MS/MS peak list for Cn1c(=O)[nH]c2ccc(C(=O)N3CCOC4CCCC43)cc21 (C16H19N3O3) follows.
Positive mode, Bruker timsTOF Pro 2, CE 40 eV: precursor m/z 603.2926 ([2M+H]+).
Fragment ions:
strong (>30%): 175.0522 302.1508
weak (<5%): 128.1072 147.0564 154.0869
Ion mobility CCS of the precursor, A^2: 244.4
